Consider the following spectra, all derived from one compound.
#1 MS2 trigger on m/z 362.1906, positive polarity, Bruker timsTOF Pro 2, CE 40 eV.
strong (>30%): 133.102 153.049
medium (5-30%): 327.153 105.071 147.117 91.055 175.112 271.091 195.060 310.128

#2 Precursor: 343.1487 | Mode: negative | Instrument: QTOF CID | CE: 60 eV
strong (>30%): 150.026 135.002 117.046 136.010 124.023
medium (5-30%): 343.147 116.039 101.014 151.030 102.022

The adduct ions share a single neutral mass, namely 344.1568 from 362.1906 as [M+NH4]+; 344.1560 from 343.1487 as [M-H]-.
FORMULA: C19H24N2O2S
FRAGMENTS: from the [M+NH4]+ precursor, 327.153 C19H23N2OS+; 153.049 C7H9N2S+; 147.117 C11H15+; 133.102 C10H13+; 105.071 C8H9+
SMILES: CCc1cc(C#N)c(NC(=O)CC23CC4CC(CC(O)(C4)C2)C3)s1
